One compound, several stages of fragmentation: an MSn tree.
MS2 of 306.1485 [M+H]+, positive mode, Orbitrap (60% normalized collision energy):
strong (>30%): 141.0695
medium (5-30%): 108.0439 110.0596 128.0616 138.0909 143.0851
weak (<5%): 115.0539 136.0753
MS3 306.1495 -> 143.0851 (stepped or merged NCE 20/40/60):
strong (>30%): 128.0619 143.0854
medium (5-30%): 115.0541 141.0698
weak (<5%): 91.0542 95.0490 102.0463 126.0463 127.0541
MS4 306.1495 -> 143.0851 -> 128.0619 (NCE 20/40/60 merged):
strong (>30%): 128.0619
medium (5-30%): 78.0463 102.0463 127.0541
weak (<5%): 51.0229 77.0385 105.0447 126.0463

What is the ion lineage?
C20H20NO2+ -(C9H9NO2)-> C11H11+ -(CH3)-> C10H8+
Q: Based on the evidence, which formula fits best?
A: C20H19NO2
Q: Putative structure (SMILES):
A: c1(NC(=O)Cc2cccc3ccccc23)ccc(OCC)cc1
